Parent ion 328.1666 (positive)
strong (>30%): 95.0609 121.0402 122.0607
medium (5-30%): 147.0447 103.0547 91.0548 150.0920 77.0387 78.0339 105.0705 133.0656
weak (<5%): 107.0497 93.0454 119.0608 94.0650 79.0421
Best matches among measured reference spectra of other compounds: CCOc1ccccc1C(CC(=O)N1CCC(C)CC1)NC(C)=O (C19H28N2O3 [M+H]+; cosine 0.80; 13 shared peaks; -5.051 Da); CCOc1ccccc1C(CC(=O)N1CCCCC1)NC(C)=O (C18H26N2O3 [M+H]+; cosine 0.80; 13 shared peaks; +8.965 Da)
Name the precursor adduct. [M+H]+
What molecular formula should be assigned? C18H21N3O3
Functional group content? amide, benzene ring, pyridine
Annotated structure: CCOc1ccccc1C(CC(=O)Nc1ccncc1)NC(C)=O
MS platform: Bruker timsTOF Pro 2
Energy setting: 60 eV
Collision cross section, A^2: 183.4
